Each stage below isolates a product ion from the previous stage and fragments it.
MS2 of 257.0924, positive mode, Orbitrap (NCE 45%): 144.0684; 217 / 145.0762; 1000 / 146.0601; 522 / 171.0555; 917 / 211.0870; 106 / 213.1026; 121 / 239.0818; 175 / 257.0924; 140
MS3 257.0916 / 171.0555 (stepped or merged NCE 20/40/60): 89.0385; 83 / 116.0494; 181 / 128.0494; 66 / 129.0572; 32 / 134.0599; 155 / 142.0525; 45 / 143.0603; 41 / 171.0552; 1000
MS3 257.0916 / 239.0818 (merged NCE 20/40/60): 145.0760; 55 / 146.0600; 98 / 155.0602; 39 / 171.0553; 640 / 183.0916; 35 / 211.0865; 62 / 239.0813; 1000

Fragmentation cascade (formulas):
C14H13N2O3+, minus C4H6O2 gives C10H7N2O+
C14H13N2O3+, minus H2O gives C14H11N2O2+
- Ion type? [M+H]+
- So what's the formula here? C14H12N2O3
- Structure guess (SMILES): O=C(O)C1CC1C(=O)Nc1ccc2ncccc2c1
